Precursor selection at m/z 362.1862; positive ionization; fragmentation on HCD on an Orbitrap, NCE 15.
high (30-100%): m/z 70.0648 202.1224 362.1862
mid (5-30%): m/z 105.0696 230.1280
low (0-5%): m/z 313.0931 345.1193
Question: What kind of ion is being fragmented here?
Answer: [M+H]+
Question: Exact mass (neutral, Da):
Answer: 361.1790
Question: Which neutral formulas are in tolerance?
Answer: C22H23N3O2 (-0.3 ppm), C13H25FN7O2P (-0.6 ppm), C11H28FN5O5S (-1.6 ppm), C17H23F4N3O (+3.3 ppm); 26 CHNOPSFCl formulas within 5 ppm
Question: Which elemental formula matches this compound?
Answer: C22H23N3O2
Question: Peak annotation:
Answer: 230.1280 C13H16N3O+, 202.1224 C13H16NO+, 105.0696 C8H9+, 70.0648 C4H8N+
Question: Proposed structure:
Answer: Cc1cccc(-c2noc(C3CCCN3C(=O)C(C)c3ccccc3)n2)c1
Question: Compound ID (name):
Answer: 1-{2-[3-(3-METHYLPHENYL)-1,2,4-OXADIAZOL-5-YL]PYRROLIDIN-1-YL}-2-PHENYLPROPAN-1-ONE
